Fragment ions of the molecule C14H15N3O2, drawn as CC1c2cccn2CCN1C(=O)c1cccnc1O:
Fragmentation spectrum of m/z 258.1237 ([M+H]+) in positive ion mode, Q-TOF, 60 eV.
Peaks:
strong (>30%): 93.0449 [C5H5N2+] 94.0287 [C5H4NO+] 103.0293 [C6H3N2+] 121.0399 [C6H5N2O+]
medium (5-30%): 66.0339 [C4H4N+] 76.0183 [C5H2N+] 122.0237 [C6H4NO2+]
weak (<5%): 67.0179 [C4H3O+]
